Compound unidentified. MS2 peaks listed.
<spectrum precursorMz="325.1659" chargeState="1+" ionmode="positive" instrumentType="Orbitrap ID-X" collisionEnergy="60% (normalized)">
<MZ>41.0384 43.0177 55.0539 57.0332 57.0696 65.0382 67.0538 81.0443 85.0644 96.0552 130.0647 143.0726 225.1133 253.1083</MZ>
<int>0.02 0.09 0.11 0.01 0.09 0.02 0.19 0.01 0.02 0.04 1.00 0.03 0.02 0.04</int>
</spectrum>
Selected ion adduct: [M+H]+
Which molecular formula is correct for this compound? C18H20N4O2
Putative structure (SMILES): C1CC(n2cc(NC(=O)Cn3ccc4ccccc43)cn2)CCO1
